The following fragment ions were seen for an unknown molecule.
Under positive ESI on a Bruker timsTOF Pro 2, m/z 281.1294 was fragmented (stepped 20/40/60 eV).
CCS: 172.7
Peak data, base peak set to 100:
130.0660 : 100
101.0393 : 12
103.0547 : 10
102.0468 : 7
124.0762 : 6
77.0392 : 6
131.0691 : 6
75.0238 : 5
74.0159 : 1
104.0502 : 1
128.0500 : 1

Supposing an [M+H]+ ion, M works out to 281.1294 - 1.0073 = 280.1221 Da.
23 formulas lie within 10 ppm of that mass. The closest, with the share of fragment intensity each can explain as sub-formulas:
C14H17FN2O3 -0.7 ppm, 96%
C17H16N2O2 +3.4 ppm, 96%
C7H14F2N8O2 +4.8 ppm, 96%
C14H20N2O2S -8.7 ppm, 96%
Coverage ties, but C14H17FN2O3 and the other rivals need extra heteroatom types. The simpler C17H16N2O2 is right (+3.4 ppm; RDBE 11).
Annotated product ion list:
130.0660 C9H8N+, loss of C8H9NO2
124.0762 C7H10NO+, loss of C10H7NO
103.0547 C8H7+, loss of C9H10N2O2
102.0468 C8H6+, loss of C9H11N2O2
101.0393 C8H5+, loss of C9H12N2O2
77.0392 C6H5+, loss of C11H12N2O2; phenyl
75.0238 C6H3+, loss of C11H14N2O2
Pieces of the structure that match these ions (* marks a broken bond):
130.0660 *CNc1cccc(C#C)c1
124.0762 *Nc1cccc(OC)c1
103.0547 *c1cccc(C#C)c1
102.0468 *c1cccc(C#C)c1
ID: C#Cc1cccc(NCC(=O)Nc2cccc(OC)c2)c1  FORMULA: C17H16N2O2
Other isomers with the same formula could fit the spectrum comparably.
